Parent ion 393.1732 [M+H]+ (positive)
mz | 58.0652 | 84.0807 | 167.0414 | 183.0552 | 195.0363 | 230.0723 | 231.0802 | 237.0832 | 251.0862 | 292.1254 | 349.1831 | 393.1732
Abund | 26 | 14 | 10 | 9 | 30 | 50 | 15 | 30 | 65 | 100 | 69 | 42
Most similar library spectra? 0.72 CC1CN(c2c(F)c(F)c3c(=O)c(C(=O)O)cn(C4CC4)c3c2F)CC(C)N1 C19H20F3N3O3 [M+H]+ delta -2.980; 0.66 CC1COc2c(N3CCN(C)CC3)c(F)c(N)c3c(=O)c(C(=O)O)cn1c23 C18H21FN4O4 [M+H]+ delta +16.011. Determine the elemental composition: C19H22F2N4O3. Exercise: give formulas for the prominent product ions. 349.1831 C18H23F2N4O+; 292.1254 C15H16F2N3O+; 230.0723 C12H9FN3O+. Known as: sparfloxacin. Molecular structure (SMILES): CC1CN(c2c(F)c(N)c3c(=O)c(C(=O)O)cn(C4CC4)c3c2F)CC(C)N1. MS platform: Orbitrap ID-X, MSn scans merged into one pseudo-MS2. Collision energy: NCE 20/30/40/60 merged.
